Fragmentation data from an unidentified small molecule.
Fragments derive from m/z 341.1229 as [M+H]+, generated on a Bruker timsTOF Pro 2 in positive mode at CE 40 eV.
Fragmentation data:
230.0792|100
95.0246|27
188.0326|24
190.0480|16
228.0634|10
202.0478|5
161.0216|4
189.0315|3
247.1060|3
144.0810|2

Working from [M+H]+: M = 341.1229 - 1.0073 = 340.1156 Da.
Of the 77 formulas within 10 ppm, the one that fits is C15H15F3N4O2 (+2.7 ppm, RDBE 9).
Fragment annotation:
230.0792 C11H11F3NO+, loss of C4H5N3O
228.0634 C11H9F3NO+, loss of C4H7N3O
202.0478 C9H7F3NO+, loss of C6H9N3O
190.0480 C8H7F3NO+, loss of C7H9N3O
188.0326 C8H5F3NO+, loss of C7H11N3O
161.0216 C7H4F3O+, loss of C8H12N4O
95.0246 C4H3N2O+, loss of C11H13F3N2O
It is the C15H15F3N4O2 compound drawn as O=C(NC1CCN(c2cccc(OC(F)(F)F)c2)C1)c1cc[nH]n1.
